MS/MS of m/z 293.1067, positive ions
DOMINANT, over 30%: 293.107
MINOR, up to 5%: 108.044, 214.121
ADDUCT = [M+H]+
FORMULA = C13H16N4O2S
SMILES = CCc1cc(NCc2ccc(S(C)(=O)=O)nc2)ncn1
INSTRUMENT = Orbitrap ID-X
COLLISION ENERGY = NCE 20
